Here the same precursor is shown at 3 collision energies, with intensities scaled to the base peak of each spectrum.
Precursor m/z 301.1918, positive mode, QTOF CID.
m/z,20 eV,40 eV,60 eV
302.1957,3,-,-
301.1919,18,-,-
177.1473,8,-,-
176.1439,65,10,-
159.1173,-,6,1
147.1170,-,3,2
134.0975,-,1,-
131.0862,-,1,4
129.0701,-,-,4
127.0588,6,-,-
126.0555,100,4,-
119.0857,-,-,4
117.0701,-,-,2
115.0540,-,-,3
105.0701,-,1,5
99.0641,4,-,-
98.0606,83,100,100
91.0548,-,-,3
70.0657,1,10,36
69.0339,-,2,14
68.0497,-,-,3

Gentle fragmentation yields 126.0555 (C6H8NO2+) as the main ion, while stronger fragmentation makes 98.0606 (C5H8NO+) the main ion.
Adduct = [M+H]+
Fragments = 176.1439 C12H18N+, 126.0555 C6H8NO2+, 98.0606 C5H8NO+, 70.0657 C4H8N+, 69.0339 C4H5O+
Formula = C18H24N2O2
Smiles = CC(C)c1cccc2c1CCN(C(=O)CN1CCCC1=O)C2
